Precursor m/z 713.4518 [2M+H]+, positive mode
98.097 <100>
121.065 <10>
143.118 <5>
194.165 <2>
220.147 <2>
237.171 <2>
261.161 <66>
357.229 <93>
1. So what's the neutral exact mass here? 356.2212
2. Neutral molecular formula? C20H28N4O2
3. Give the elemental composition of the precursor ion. C40H57N8O4+
4. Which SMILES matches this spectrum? Cc1n[nH]c(C)c1C1CCCCCN1C(=O)NC1CCCc2occc21
5. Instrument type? Bruker timsTOF Pro 2
6. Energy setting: stepped 20/40/60 eV
7. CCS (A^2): 277.8
